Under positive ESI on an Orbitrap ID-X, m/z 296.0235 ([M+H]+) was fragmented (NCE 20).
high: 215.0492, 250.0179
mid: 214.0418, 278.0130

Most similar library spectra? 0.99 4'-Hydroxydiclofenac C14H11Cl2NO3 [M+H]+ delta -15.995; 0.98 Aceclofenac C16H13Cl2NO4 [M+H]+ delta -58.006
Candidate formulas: C7H4F3N5O5 (-0.8 ppm), C10H9ClF3N3S (+1.5 ppm), C14H11Cl2NO2 (-1.6 ppm), C8H6ClN9S (+2.3 ppm), C7H11Cl2N7S (-3.9 ppm); 30 CHNOPSFCl formulas within 5 ppm
Give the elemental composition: C14H11Cl2NO2
Elemental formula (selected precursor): C14H12Cl2NO2+
How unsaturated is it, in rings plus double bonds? 9
Identify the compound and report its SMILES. O=C(O)Cc1ccccc1Nc1c(Cl)cccc1Cl
Name: diclofenac
